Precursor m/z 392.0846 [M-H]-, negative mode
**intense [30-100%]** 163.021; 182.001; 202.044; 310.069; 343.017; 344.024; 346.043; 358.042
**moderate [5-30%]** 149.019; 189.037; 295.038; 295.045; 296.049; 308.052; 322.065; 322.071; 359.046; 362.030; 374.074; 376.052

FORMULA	C18H20ClN3O3S
SMILES	COc1cc(CNc2cc(-c3cccs3)nn2CCO)cc(Cl)c1OC
INSTRUMENT	Bruker timsTOF Pro 2
COLLISION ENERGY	40 eV
CCS	196.9
